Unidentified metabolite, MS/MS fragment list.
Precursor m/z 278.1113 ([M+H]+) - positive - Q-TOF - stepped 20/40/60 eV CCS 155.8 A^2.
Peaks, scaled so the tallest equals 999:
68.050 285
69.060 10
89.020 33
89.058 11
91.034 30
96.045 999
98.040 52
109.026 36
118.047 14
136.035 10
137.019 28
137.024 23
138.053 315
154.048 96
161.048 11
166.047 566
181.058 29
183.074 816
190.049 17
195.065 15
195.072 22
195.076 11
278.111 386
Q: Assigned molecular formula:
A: C11H14F3N3O2
Q: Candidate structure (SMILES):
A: C1C(C(F)(F)F)C(C(N)=O)CN1Cc1cnoc1C
